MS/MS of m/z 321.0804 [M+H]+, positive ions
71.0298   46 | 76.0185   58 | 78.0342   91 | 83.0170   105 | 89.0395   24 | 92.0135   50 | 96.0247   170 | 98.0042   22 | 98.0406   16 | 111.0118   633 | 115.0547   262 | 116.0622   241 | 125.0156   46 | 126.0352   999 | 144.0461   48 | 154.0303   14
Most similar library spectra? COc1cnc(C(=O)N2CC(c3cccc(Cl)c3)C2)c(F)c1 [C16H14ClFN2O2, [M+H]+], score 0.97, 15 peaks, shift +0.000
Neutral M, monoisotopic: 320.0728
Formula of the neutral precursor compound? C16H14ClFN2O2
Functional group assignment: amide, methoxy, benzene ring, pyridine, aryl fluoride, aryl chloride
Report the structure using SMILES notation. Clc1ccc(C2CN(C(=O)c3ncc(OC)cc3F)C2)cc1
What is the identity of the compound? 2-[3-(4-chlorophenyl)azetidine-1-carbonyl]-3-fluoro-5-methoxypyridine
Which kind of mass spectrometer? Bruker timsTOF Pro 2
Collision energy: 60 eV
CCS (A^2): 173.0
